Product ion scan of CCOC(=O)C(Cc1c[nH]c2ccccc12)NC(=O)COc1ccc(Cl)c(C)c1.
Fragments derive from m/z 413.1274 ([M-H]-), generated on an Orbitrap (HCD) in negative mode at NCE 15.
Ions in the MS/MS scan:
141.010:100 182.036:28 194.036:3 198.031:4 210.031:4 226.062:8 238.026:100 284.067:90 413.125:26
